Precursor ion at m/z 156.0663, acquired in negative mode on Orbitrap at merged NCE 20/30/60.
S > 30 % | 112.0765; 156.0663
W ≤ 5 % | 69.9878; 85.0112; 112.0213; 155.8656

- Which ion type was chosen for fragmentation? [M-H]-
- What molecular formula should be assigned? C7H11NO3
- Groups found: carboxylic acid, lactam
- Please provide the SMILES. CN1C(=O)CCC1CC(=O)O
